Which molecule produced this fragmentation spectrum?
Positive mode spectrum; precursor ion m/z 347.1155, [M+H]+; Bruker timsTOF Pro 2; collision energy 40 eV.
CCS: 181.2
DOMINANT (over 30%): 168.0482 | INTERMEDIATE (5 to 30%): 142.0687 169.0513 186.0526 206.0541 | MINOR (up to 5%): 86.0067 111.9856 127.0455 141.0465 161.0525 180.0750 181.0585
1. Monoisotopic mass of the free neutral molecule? 346.1075
2. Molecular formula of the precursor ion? C14H18F3N4OS+
3. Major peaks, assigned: 206.0541 C7H7F3N3O+, 168.0482 C8H10NOS+, 142.0687 C7H12NS+, 111.9856 C4H2NOS+
4. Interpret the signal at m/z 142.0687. C7H12NS+
5. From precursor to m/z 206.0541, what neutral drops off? C7H11NS
6. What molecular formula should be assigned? C14H17F3N4OS
7. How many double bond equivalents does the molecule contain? 7
8. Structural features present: amide; pyrazole; thiazole; trifluoromethyl
9. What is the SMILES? Cc1c(C(F)(F)F)nn(C)c1NC(=O)c1csc(C(C)(C)C)n1
10. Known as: 2-tert-butyl-N-[1,4-dimethyl-3-(trifluoromethyl)-1H-pyrazol-5-yl]-1,3-thiazole-4-carboxamide
